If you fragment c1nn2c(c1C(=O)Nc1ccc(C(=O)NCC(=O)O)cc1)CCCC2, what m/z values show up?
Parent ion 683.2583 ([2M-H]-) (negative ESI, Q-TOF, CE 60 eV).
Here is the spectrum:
m_z=121.077, RelativeIntensity=177, assignment=C7H9N2- / m_z=146.073, RelativeIntensity=20, assignment=C8H8N3- / m_z=147.057, RelativeIntensity=24, assignment=C8H7N2O- / m_z=149.072, RelativeIntensity=174, assignment=C8H9N2O- / m_z=175.051, RelativeIntensity=80, assignment=C9H7N2O2- / m_z=240.114, RelativeIntensity=933, assignment=C14H14N3O- / m_z=270.124, RelativeIntensity=53, assignment=C15H16N3O2- / m_z=295.120, RelativeIntensity=69, assignment=C16H15N4O2- / m_z=297.136, RelativeIntensity=999, assignment=C16H17N4O2- / m_z=341.125, RelativeIntensity=460, assignment=C17H17N4O4-
Collision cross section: 257.9
